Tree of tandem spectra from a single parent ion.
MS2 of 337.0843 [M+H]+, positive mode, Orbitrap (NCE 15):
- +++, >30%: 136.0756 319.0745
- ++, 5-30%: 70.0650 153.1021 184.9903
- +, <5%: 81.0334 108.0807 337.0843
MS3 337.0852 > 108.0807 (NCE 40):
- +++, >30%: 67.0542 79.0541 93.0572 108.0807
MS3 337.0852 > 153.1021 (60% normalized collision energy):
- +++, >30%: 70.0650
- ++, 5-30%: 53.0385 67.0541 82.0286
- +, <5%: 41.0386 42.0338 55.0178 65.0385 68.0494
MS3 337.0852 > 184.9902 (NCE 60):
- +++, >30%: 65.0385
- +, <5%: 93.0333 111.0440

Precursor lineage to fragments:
C15H17N2O5S+ -(C8H7NO5S)-> C7H10N+
C15H17N2O5S+ -(C7H4O4S)-> C8H13N2O+
C15H17N2O5S+ -(C8H12N2O)-> C7H5O4S+
Formula: C15H16N2O5S
Smiles: Cc1cc(C2CCCN2S(=O)(=O)c2ccccc2C(=O)O)on1
